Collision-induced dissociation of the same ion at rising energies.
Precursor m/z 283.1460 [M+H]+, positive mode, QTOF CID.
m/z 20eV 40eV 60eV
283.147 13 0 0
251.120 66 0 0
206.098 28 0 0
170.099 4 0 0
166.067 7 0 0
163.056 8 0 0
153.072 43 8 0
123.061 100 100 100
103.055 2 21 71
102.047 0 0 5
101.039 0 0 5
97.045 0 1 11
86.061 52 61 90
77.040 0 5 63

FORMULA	C14H19FN2O3
SMILES	COCc1cc(CNC(=O)C2COCCN2)ccc1F
